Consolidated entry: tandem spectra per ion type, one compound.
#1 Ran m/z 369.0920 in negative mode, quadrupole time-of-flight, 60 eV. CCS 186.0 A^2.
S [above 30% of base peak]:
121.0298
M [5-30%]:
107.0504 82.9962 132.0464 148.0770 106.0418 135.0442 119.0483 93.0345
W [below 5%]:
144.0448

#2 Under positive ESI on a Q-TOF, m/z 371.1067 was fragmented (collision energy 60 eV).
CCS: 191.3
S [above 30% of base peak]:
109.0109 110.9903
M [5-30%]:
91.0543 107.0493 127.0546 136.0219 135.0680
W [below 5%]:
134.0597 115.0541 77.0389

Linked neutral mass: 370.0993 from 369.0920 as [M-H]-, 370.0994 from 371.1067 as [M+H]+
{"formula": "C19H18N2O4S", "fragments": "from the [M+H]+ precursor, 136.0219 C7H6NS+, 135.0680 C8H9NO+, 127.0546 C10H7+, 107.0493 C7H7O+, 91.0543 C7H7+", "smiles": "c1ccc(-c2nc(CC(=O)N3CCOC(c4cccc(O)c4)C3)co2)s1"}
